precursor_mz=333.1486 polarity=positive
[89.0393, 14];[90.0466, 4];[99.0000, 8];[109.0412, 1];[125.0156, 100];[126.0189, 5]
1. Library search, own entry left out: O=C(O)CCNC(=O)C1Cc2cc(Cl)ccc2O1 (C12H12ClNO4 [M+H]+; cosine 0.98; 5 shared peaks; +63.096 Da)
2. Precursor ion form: [M+H]+
3. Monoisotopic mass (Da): 332.1404
4. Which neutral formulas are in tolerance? C17H21ClN4O (+2.8 ppm), C10H23F2N4O4P (-3.5 ppm), C13H27F2O3PS (+8.0 ppm); 58 CHNOPSFCl formulas within 10 ppm
5. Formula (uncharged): C17H21ClN4O
6. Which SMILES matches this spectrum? C(=O)(NC1CCN(Cc2ccc(Cl)cc2)CC1)c1ccnn1C
7. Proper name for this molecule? N-{1-[(4-chlorophenyl)methyl]piperidin-4-yl}-1-methyl-1H-pyrazole-5-carboxamide
8. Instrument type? Bruker timsTOF Pro 2
9. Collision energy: 60 eV
10. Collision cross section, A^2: 179.5
